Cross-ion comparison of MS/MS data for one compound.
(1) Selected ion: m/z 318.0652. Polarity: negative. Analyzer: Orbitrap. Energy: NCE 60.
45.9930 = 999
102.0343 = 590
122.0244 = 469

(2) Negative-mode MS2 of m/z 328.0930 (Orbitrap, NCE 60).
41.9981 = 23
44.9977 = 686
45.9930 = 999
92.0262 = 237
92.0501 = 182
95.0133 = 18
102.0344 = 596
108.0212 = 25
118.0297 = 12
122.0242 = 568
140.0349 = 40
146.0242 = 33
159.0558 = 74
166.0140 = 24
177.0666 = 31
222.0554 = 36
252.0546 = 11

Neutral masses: 283.0958 from 318.0652 as [M+Cl]-; 283.0948 from 328.0930 as [M+HCOO]-.
formula: C15H13N3O3
fragments: from the [M+Cl]- precursor, 122.0244 C6H4NO2-, 102.0343 C7H4N-, 45.9930 NO2-
smiles: c1cc([N+](=O)[O-])ccc1C1Nc2ccccc2C(=O)N1C
